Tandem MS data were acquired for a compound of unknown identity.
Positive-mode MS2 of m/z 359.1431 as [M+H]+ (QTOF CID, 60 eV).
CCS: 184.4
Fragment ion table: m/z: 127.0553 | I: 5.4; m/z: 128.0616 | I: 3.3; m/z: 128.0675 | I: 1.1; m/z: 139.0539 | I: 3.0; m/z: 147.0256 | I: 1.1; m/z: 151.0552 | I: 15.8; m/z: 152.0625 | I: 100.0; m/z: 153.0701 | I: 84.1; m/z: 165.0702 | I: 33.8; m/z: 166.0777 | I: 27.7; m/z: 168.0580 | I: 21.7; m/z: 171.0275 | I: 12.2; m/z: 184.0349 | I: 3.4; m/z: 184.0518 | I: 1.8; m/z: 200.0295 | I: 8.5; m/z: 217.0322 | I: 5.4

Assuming [M+H]+, subtracting the adduct gives 359.1431 - 1.0073 = 358.1358 Da for the neutral.
Against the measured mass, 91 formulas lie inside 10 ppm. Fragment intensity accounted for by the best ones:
C17H16F2N6O +1.3 ppm, 95%
C19H22N2O3S +2.0 ppm, 100%
C24H19FO2 -3.0 ppm, 93%
m/z 171.0275 cannot arise from C17H16F2N6O, but from C19H22N2O3S it is readily C11H7S+.
The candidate C19H22N2O3S wins on explained fragment intensity; error +2.0 ppm, RDBE 10.
Reading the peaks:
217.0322 C12H9O2S+, loss of C7H14N2O
200.0295 C12H8OS+, loss of C7H15N2O2
171.0275 C11H7S+, loss of C8H16N2O3
153.0701 C12H9+, loss of C7H14N2O3S
152.0625 C12H8+, loss of C7H15N2O3S
151.0552 C12H7+, loss of C7H16N2O3S
Matched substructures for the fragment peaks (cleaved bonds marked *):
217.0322 *S(=O)(=O)c1ccccc1-c1ccccc1
153.0701 *c1ccccc1-c1ccccc1
152.0625 *c1ccccc1-c1ccccc1
151.0552 *c1ccccc1-c1ccccc1
The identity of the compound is NC(=O)CN(C1CCCC1)S(=O)(=O)c1ccccc1-c1ccccc1, formula C19H22N2O3S.
